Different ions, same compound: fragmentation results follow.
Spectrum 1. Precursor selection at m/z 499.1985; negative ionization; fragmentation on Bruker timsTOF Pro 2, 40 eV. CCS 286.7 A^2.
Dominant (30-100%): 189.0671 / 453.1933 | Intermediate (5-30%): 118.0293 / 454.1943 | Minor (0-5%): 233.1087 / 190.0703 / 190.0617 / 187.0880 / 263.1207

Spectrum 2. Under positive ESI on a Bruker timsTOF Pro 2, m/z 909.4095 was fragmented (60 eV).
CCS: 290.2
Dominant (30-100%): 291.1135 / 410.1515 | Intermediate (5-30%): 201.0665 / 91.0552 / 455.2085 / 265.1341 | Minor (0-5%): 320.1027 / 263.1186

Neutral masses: 454.2003 from 499.1985 as [M+HCOO]-; 454.2011 from 909.4095 as [2M+H]+.
1. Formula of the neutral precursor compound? C27H26N4O3
2. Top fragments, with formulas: from the [M+HCOO]- precursor, 453.1933 C27H25N4O3-; 233.1087 C16H13N2-; 189.0671 C10H9N2O2-; 118.0293 C7H4NO-
3. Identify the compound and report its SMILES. CCNC(=O)c1cccc(NC(=O)c2cn(Cc3ccccc3)nc2-c2cccc(OC)c2)c1
